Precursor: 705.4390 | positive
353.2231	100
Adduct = [2M+H]+
Formula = C22H28N2O2
Instrument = Bruker timsTOF Pro 2
Collision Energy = 20 eV
Ccs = 271.7
